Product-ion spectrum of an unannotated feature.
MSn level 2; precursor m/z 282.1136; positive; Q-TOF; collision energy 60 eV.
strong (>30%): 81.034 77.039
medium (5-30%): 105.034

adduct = [M+H]+
formula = C17H15NO3
name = N,N-bis[(furan-2-yl)methyl]benzamide
smiles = O=C(c1ccccc1)N(Cc1ccco1)Cc1ccco1
